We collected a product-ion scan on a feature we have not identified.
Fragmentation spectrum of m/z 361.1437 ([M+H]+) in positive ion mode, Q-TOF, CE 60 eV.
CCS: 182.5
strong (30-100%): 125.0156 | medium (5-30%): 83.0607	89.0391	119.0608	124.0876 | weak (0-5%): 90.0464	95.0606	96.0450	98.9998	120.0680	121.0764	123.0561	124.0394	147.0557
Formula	C18H21ClN4O2
Smiles	CN(Cc1ccc(Cl)cc1)C(=O)C1CC(=O)N(C)C1c1nccn1C
